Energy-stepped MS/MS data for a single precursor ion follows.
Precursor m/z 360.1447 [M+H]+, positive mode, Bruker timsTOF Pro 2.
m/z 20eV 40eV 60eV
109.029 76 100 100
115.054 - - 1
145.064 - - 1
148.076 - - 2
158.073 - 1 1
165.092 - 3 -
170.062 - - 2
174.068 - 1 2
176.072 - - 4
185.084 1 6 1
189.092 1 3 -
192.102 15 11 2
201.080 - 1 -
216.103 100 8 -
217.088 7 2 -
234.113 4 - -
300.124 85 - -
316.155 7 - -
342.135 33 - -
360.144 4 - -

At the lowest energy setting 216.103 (C13H14NO2+) is the base peak; at the highest, 109.029 (C6H5O2+) is.
Question: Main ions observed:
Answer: 342.135 C19H20NO5+, 300.124 C17H18NO4+, 216.103 C13H14NO2+, 192.102 C11H14NO2+, 109.029 C6H5O2+
Question: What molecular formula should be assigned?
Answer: C19H21NO6
Question: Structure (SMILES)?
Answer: COc1cc2c(cc1OC)C(CC(=O)O)N(C(=O)c1ccoc1C)CC2
